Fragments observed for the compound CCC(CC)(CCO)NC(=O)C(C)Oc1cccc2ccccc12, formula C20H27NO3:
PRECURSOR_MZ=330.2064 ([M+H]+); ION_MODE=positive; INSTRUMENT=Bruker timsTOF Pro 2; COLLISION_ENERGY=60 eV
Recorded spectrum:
* [115.055, 287]
* [127.055, 537]
* [128.063, 999]
* [143.086, 305]
* [144.057, 373]
* [152.062, 457]
* [153.070, 501]
* [171.081, 308]
